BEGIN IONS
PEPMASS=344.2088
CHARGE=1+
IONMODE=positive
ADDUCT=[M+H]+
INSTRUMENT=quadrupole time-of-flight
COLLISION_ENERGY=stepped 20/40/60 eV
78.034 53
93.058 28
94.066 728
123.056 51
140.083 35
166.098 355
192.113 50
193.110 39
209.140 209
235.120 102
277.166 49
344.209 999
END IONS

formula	C18H25N5O2
groups	amide, methoxy, aniline nitrogen, piperazine, pyrimidine
smiles	COc1cc(C)nc(N2CCN(C(=O)CC(C)n3cccc3)CC2)n1
